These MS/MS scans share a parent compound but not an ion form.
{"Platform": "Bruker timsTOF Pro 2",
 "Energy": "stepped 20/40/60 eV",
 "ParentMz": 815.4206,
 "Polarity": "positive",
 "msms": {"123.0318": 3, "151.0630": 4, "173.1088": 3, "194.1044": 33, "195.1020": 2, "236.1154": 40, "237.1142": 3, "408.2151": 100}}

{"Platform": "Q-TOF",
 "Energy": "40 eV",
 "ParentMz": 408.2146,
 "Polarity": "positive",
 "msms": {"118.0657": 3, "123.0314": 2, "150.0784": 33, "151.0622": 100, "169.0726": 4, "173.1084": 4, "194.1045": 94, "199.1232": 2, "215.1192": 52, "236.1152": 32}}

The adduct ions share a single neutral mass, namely 407.2067 from 815.4206 as [2M+H]+; 407.2073 from 408.2146 as [M+H]+.
{"formula": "C21H25N7O2", "fragments": "from the [2M+H]+ precursor, 408.2151 C21H26N7O2+, 236.1154 C10H14N5O2+, 194.1044 C8H12N5O+, 173.1088 C11H13N2+, 151.0630 C6H7N4O+", "smiles": "Cc1nn(-c2ccccc2)c(C)c1C1COCCN1C(=O)c1nc2n(n1)CCCN2"}
